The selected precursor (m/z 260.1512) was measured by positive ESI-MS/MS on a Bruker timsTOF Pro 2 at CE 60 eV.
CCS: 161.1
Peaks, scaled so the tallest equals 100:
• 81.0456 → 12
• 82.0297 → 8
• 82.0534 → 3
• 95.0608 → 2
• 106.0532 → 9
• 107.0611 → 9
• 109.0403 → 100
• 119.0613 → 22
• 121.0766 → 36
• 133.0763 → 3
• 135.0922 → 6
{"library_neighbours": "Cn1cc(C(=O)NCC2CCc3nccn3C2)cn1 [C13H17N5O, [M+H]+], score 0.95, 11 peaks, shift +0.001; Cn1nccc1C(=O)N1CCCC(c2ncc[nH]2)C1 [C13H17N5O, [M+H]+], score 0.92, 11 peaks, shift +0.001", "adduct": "[M+H]+", "candidate_formulas": "C13H17N5O (+2.4 ppm), C11H22N3O2P (-4.0 ppm), C12H22ClN3O (-4.7 ppm), C7H19F2N5O3 (-6.5 ppm), C8H17F4N5 (+7.4 ppm); 8 CHNOPSFCl formulas within 10 ppm", "formula": "C13H17N5O", "fragments": "121.0766 C7H9N2+; 119.0613 C7H7N2+; 109.0403 C5H5N2O+", "smiles": "Cn1cc(C(=O)NCC2CCn3ccnc3C2)cn1"}
